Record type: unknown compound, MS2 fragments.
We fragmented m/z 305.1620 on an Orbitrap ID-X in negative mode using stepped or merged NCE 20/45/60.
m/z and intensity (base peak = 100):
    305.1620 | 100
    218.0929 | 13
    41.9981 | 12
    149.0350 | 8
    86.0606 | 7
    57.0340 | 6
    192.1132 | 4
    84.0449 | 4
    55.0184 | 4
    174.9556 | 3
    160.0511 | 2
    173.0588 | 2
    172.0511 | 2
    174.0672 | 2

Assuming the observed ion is [M-H]-, M is 305.1620 + 1.0073 = 306.1693 Da.
5 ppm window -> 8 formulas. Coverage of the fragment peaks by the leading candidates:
C15H22N4O3 +0.3 ppm, 96%
C10H23ClN8O +3.1 ppm, 80%
C12H23FN4O4 -3.5 ppm, 46%
C9H23N8O2P +3.7 ppm, 74%
The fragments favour C15H22N4O3 (+0.3 ppm; RDBE 7).
Sub-formulas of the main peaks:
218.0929 C11H12N3O2-, loss of morpholine (C4H9NO)
192.1132 C10H14N3O-, loss of C5H7NO2
86.0606 C4H8NO-, loss of C11H13N3O2
57.0340 C3H5O-, loss of C12H16N4O2
41.9981 CNO-, loss of C14H21N3O2; cyanate
Possible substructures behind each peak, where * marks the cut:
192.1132 *Nc1ccc(N2CCOCC2)nc1C
ID: Cc1nc(N2CCOCC2)ccc1NC(=O)N1CC(CO)C1  FORMULA: C15H22N4O3
